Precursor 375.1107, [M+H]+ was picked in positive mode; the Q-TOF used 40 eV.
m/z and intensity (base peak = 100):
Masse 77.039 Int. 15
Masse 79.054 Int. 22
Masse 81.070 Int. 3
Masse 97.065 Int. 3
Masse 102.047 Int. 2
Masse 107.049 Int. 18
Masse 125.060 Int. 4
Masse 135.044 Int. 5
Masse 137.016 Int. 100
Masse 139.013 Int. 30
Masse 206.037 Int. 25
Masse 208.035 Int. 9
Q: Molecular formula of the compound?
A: C19H19ClN2O4
Q: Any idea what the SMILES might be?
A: Cc1nc(CNC(=O)C2CC3(C2)CC3C(=O)O)oc1-c1ccc(Cl)cc1
